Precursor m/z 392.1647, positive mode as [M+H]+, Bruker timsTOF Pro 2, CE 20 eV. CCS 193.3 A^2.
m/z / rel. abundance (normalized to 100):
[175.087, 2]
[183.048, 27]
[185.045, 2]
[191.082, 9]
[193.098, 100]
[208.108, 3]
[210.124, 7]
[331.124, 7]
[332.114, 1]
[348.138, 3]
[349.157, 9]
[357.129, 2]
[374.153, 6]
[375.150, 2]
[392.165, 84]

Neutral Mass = 391.1566
Precursor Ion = C19H26N3O4S+
Fragments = 374.153 C19H24N3O3S+; 210.124 C10H16N3O2+; 193.098 C10H13N2O2+; 191.082 C10H11N2O2+; 183.048 C9H11O2S+
Neutral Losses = H2O (water) to 374.153
Formula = C19H25N3O4S
Rdbe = 9
Groups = amide, benzene ring, pyrazole
Smiles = Cc1ccc(CNC(=O)c2nn(C)c3c2CC(C)OC3C)cc1S(C)(=O)=O
